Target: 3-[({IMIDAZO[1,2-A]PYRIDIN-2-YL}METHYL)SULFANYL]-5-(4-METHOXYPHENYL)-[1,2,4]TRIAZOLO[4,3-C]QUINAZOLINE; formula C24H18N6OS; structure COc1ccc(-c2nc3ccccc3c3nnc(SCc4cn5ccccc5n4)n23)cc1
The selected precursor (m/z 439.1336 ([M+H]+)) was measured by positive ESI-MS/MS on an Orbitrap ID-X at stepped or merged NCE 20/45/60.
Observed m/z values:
439.133:72.4 = C24H19N6OS+
163.032:5.8 = C8H7N2S+
132.068:8.0 = C8H8N2+
131.060:100.0 = C8H7N2+
105.044:12.3
